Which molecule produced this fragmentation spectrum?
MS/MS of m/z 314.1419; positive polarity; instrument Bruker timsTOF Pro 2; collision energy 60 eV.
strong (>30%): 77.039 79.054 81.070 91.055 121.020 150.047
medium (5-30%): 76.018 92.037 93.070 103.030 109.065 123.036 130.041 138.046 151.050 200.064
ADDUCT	[M+H]+
FORMULA	C16H16FN5O
SMILES	Cc1noc(C23CCCC2CN(c2ncc(C#N)cc2F)C3)n1
